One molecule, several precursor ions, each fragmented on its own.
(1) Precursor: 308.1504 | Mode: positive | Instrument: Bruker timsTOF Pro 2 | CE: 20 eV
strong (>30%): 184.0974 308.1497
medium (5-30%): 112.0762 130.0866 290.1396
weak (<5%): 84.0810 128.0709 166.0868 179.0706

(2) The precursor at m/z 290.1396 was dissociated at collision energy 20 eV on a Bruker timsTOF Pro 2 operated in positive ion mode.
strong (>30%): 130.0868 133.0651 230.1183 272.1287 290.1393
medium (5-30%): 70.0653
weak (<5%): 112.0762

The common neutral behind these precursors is 307.1431 from 308.1504 as [M+H]+; 307.1429 from 290.1396 as [M+H-H2O]+.
Formula	C16H21NO5
Fragments	from the [M+H-H2O]+ precursor, 272.1287 C16H18NO3+; 230.1183 C14H16NO2+; 133.0651 C9H9O+; 130.0868 C6H12NO2+; 70.0653 C4H8N+
Smiles	COc1ccccc1OCCC(=O)N1CCCC(C(=O)O)C1
